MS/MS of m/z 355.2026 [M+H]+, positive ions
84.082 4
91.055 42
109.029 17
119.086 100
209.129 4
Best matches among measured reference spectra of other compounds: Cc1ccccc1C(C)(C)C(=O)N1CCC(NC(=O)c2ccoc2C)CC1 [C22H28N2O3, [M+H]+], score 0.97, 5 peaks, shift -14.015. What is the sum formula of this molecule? C21H26N2O3. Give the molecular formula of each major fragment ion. 209.129 C11H17N2O2+; 119.086 C9H11+; 109.029 C6H5O2+. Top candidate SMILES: Cc1occc1C(=O)NC1CCN(C(=O)C(C)(C)c2ccccc2)CC1. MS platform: Bruker timsTOF Pro 2. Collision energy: 40 eV. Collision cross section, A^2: 185.1.
